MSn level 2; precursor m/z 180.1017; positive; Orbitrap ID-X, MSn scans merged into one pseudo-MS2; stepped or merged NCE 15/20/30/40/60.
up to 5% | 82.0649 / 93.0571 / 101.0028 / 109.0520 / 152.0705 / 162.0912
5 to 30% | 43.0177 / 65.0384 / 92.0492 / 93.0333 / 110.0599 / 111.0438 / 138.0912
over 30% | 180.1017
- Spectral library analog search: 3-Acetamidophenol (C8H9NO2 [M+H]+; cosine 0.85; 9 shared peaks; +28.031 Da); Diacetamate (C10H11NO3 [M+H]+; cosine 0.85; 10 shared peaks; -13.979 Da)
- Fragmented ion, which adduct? [M+H]+
- what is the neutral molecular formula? C10H13NO2
- Compound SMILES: CCOc1ccc(NC(C)=O)cc1
- Compound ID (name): phenacetin
